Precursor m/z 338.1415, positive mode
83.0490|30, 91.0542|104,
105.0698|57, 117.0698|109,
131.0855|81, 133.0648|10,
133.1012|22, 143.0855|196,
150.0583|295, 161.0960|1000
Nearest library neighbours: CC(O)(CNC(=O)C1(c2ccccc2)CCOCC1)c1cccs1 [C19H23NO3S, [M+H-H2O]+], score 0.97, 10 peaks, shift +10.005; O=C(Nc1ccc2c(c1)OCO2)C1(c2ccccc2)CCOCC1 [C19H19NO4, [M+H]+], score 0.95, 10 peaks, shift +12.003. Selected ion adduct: [M+H]+. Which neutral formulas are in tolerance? C11H24N5O3PS (+1.4 ppm), C17H23NO4S (-1.6 ppm), C15H17F2N5O2 (-2.4 ppm), C17H21ClFN3O (-4.4 ppm), C13H16F5N5 (+4.9 ppm); 25 CHNOPSFCl formulas within 5 ppm. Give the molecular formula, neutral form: C17H23NO4S. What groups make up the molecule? amide, sulfone, benzene ring, pyrrolidine. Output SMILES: CS(=O)(=O)C1CCN(C(=O)C2(c3ccccc3)CCOCC2)C1. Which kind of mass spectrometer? Orbitrap ID-X. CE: 30% (normalized).
